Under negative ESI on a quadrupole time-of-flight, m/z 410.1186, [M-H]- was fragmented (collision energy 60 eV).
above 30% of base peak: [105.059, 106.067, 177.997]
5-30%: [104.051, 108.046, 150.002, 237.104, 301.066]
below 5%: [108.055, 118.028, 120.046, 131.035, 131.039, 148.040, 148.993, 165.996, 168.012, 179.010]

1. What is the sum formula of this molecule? C21H21N3O4S
2. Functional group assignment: amide, aniline nitrogen, sulfonamide, benzene ring
3. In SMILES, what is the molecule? Cc1cccc(NS(=O)(=O)c2cc(NC(=O)c3cc(C4CC4)on3)ccc2C)c1
